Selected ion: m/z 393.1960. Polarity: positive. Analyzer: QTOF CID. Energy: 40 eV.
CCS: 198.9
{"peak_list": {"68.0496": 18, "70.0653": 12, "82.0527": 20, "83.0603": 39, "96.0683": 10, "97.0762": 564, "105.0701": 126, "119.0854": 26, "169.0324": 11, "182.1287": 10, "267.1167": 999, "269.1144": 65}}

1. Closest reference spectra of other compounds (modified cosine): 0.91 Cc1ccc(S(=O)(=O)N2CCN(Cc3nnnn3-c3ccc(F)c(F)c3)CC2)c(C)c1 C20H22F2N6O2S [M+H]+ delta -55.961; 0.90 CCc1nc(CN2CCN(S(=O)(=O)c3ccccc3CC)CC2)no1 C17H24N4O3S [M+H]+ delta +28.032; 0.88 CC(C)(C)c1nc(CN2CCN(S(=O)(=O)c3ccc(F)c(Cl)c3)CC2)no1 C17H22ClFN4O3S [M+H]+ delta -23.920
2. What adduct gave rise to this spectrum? [M+H]+
3. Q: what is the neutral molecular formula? C19H28N4O3S
4. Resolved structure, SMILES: Cc1ccc(C)c(S(=O)(=O)N2CCN(Cc3noc(C(C)(C)C)n3)CC2)c1
